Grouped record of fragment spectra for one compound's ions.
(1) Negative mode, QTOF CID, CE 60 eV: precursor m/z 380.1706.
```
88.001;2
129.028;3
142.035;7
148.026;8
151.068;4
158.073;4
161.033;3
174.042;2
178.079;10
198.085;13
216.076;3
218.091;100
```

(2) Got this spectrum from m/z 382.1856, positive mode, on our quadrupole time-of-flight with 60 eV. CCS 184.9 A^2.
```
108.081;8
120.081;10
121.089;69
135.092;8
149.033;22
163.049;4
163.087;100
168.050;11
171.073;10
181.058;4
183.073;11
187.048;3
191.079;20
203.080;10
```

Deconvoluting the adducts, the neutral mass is 381.1779 from 380.1706 as [M-H]-, 381.1783 from 382.1856 as [M+H]+.
{"formula": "C18H22F3N5O", "fragments": "from the [M+H]+ precursor, 191.079 C8H10F3N2+, 183.073 C9H9F2N2+, 163.087 C9H11N2O+, 149.033 C5H4F3N2+, 120.081 C8H10N+", "smiles": "Cc1cc(CNC(=O)N2CCCC(c3ncc(C(F)(F)F)[nH]3)C2)cc(C)n1"}
